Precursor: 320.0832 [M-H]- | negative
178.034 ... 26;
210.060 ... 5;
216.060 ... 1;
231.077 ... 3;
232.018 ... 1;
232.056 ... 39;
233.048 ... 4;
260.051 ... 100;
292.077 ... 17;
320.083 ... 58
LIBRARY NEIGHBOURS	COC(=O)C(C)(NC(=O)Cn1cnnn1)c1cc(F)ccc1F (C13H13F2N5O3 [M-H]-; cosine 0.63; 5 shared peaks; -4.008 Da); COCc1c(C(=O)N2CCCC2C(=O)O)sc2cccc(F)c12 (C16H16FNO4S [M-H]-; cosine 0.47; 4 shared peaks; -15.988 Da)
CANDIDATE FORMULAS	C10H22ClFNO5P (-1.1 ppm), C11H22Cl2FNO4 (-1.6 ppm), C13H15N5O3S (+2.9 ppm), C12H19NO7S (+7.0 ppm), C10H16F5N3OS (-9.2 ppm); 65 CHNOPSFCl formulas within 10 ppm
FORMULA	C13H15N5O3S
PRECURSOR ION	C13H14N5O3S-
FRAGMENTS	210.060 C10H12NO2S-; 178.034 C9H8NOS-
SMILES	COC(=O)c1c(NC(=O)Cn2cnnn2)sc2c1CCCC2
INSTRUMENT	Bruker timsTOF Pro 2
COLLISION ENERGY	20 eV
